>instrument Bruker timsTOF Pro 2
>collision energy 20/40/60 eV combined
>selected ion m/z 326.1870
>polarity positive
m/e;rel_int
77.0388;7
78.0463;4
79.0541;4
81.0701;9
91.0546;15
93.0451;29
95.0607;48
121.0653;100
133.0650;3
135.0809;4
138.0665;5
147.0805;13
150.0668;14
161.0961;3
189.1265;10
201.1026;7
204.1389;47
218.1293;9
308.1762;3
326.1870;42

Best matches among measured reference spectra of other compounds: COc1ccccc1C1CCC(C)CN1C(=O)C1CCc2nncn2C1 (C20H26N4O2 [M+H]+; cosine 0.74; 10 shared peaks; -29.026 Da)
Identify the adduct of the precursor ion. [M+H]+
From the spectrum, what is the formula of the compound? C19H23N3O2
Diagnostic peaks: 91.0546 = benzyl/tropylium, 77.0388 = phenyl
Give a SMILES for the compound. COc1ccc(C2CCCCCN2C(=O)c2ccnc(C)n2)cc1
Putative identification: 2-(4-methoxyphenyl)-1-(2-methylpyrimidine-4-carbonyl)azepane
